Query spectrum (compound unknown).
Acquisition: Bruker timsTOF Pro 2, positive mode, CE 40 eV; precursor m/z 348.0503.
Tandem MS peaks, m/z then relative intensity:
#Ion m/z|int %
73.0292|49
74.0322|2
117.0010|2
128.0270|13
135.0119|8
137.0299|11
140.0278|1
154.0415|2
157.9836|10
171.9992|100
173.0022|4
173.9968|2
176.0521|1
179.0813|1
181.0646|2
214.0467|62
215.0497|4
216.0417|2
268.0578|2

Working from [M+H]+: M = 348.0503 - 1.0073 = 347.0430 Da.
There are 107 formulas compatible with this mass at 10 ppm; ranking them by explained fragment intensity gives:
C12H9N7O4S -1.9 ppm, 99%
C11H13N3O8S +2.0 ppm, 99%
C14H18ClNO3S2 +3.9 ppm, 98%
While C14H18ClNO3S2 and C12H9N7O4S explain an equal share of the peaks, the assignment goes to C14H18ClNO3S2 (+3.9 ppm, RDBE 6).
Which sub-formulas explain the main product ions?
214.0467 C10H13ClNS+, loss of C4H6O3S
171.9992 C7H7ClNS+, loss of C7H12O3S
157.9836 C6H5ClNS+, loss of C8H14O3S
137.0299 C7H7NS+, loss of C7H12ClO3S
135.0119 C4H7O3S+, loss of C10H12ClNS
Bond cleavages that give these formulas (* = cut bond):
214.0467 *N1CCC(C)Sc2ccc(Cl)cc21
135.0119 *C(=O)CCS(C)(=O)=O
Confirmed: CC1CCN(C(=O)CCS(C)(=O)=O)c2cc(Cl)ccc2S1 (C14H18ClNO3S2).
